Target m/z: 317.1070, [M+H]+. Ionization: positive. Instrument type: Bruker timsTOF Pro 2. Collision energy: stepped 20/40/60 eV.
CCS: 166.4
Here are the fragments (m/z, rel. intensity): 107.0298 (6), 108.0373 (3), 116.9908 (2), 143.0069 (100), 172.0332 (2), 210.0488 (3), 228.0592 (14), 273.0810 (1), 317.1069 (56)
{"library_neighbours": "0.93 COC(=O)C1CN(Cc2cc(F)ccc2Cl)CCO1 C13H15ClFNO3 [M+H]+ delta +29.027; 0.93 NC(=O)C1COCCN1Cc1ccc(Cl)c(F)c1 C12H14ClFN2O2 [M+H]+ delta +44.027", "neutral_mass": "316.0990", "formula": "C14H18ClFN2O3", "precursor_ion": "C14H19ClFN2O3+", "smiles": "CN(CC(=O)O)C1CN(Cc2ccc(F)cc2Cl)CC1O", "name": "2-{[(4R)-1-[(2-chloro-4-fluorophenyl)methyl]-4-hydroxypyrrolidin-3-yl](methyl)amino}acetic acid"}
